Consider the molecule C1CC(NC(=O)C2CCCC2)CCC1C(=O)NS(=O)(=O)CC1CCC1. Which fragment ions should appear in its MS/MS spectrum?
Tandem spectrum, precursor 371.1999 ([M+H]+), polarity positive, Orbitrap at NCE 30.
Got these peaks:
# m/z (Th)	I	annotation
69.070	303	C5H9+
97.064	54	C6H9O+
126.091	1000	C7H12NO+
257.132	22	C12H21N2O2S+
258.116	31	C12H20NO3S+
275.143	137	C12H23N2O3S+
